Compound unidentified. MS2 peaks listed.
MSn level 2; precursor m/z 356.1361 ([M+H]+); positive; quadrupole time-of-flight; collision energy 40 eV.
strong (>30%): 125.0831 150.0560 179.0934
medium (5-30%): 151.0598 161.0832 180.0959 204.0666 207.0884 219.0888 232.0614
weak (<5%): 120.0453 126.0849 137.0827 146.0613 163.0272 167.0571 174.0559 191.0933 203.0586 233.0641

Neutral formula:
C17H17N5O4
Molecular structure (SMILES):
C1(C(=O)Nc2nncn2C2CC2)CC(=O)N(c2ccc3c(c2)OCO3)C1
Title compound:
1-(1,3-dioxaindan-5-yl)-N-(4-cyclopropyl-4H-1,2,4-triazol-3-yl)-5-oxopyrrolidine-3-carboxamide
